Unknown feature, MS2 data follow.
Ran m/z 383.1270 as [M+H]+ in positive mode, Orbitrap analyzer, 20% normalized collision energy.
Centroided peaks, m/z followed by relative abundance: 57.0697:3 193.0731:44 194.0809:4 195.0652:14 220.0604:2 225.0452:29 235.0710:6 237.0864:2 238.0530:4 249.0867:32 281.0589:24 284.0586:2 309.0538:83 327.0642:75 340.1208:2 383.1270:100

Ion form [M+H]+; neutral M computed as 383.1270 - 1.0073 = 382.1197.
Filtering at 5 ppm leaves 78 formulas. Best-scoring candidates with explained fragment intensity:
C15H24F2N2O3S2 +0.2 ppm, 99%
C17H22N2O6S -0.4 ppm, 100%
C19H19N4O3P +0.6 ppm, 83%
C15H16F2N6O4 -1.0 ppm, 91%
C10H22N8O4S2 -2.1 ppm, 85%
Parsimony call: C17H22N2O6S (-0.4 ppm, RDBE 8) beats C15H24F2N2O3S2, which covers the fragments equally but needs more heteroatom kinds.
Top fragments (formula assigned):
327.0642 C13H15N2O6S+, loss of butene (C4H8)
309.0538 C13H13N2O5S+, loss of C4H10O
281.0589 C12H13N2O4S+, loss of C5H10O2
235.0710 C11H11N2O4+, loss of C6H12O2S
Substructures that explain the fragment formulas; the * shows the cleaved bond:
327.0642 *OC(=O)CSc1nnc(-c2cc(OC)c(OC)c(OC)c2)o1
309.0538 *C(=O)CSc1nnc(-c2cc(OC)c(OC)c(OC)c2)o1
281.0589 *CSc1nnc(-c2cc(OC)c(OC)c(OC)c2)o1
235.0710 *c1nnc(-c2cc(OC)c(OC)c(OC)c2)o1
Likely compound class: Benzenoids > Phenol ethers > Anisoles
Solution: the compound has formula C17H22N2O6S and SMILES CCCCOC(=O)CSc1nnc(-c2cc(OC)c(OC)c(OC)c2)o1.
Alternative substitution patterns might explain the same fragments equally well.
